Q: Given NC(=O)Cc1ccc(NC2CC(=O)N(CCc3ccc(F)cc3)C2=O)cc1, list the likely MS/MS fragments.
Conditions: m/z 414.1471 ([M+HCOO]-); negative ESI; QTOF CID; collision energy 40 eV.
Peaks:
(149.0715,100) = C8H9N2O- / (283.1245,17)
(368.1464,11) / (132.0799,10) = C9H10N-
(161.0773,9) / (283.1326,8)
(175.0865,7) = C10H11N2O- / (188.0563,6)
(116.0514,6) / (233.0826,4)
Collision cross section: 197.6
